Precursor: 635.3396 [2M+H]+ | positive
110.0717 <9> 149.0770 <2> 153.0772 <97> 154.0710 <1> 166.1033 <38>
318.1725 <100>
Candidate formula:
C16H20FN5O
What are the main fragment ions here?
318.1725 C16H21FN5O+; 153.0772 C6H9N4O+; 110.0717 C5H8N3+
Q: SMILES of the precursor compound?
CC(NC(=O)N1CCC(c2cccc(F)c2)C1)c1nncn1C
Instrument:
Bruker timsTOF Pro 2
Collision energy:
stepped 20/40/60 eV
Collision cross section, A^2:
236.8
